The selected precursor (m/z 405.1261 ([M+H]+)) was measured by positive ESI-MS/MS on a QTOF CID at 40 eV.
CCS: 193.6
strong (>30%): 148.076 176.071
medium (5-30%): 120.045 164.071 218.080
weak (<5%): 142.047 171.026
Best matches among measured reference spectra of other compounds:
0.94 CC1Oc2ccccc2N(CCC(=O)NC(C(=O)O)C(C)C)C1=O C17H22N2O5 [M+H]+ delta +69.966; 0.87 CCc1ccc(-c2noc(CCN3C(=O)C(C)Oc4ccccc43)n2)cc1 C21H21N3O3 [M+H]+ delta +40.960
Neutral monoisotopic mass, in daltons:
404.1184
Give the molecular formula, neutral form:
C20H18F2N2O5
Annotated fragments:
218.080 C12H12NO3+, 176.071 C10H10NO2+, 164.071 C9H10NO2+, 148.076 C9H10NO+, 142.047 C7H6F2N+, 120.045 C7H6NO+
Calculate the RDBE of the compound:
12
Structure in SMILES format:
CC1Oc2ccccc2N(CCC(=O)NC(C(=O)O)c2ccc(F)cc2F)C1=O
